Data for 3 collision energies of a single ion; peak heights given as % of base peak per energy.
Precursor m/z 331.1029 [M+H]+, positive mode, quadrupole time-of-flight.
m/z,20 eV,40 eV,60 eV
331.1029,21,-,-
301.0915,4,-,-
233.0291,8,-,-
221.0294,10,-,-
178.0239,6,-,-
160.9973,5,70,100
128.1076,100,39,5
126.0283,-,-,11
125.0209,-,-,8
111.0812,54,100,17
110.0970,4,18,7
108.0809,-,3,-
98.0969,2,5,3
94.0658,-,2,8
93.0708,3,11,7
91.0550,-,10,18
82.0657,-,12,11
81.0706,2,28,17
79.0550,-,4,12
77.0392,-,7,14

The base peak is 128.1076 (C7H14NO+) when the collision energy is low and 160.9973 (C7H4ClF2+) when it is high.
- Chemical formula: C15H17ClF2N2O2
- Compound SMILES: O=C(NCc1cc(F)c(Cl)cc1F)NC1CC12CCOCC2
